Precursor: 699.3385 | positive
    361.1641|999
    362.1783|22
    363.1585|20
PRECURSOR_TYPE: [2M+Na]+. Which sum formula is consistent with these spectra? C19H22N4O2. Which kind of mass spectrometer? Bruker timsTOF Pro 2. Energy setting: stepped 20/40/60 eV. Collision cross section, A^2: 254.0.
